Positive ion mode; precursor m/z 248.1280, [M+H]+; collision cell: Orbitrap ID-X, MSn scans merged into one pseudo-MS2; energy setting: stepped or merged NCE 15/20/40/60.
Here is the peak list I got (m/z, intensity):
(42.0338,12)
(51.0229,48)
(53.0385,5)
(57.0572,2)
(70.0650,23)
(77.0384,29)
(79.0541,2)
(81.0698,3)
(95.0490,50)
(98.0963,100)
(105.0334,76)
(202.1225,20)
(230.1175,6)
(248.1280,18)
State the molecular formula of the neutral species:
C14H17NO3
What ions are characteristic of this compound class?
105.0334 = benzoyl; 77.0384 = phenyl
Suggested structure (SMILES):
CC1(C(=O)O)CCCCN1C(=O)c1ccccc1
